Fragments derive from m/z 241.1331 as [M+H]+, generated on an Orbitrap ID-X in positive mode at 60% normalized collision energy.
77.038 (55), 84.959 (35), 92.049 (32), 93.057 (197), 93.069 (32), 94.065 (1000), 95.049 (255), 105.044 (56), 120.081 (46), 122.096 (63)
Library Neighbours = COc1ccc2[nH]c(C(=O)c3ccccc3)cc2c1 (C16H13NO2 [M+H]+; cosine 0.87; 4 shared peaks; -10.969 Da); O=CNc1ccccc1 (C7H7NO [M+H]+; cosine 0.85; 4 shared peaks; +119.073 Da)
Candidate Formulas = C7H20N4O3S (+0.9 ppm), C15H16N2O (-1.8 ppm), C10H16F4N2 (+3.6 ppm), C8H13FN8 (+4.6 ppm); 5 CHNOPSFCl formulas within 5 ppm
Formula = C15H16N2O
Diagnostic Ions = 77.038 = phenyl
Smiles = c1cc(CC)ccc1NC(=O)Nc1ccccc1
Name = INH14
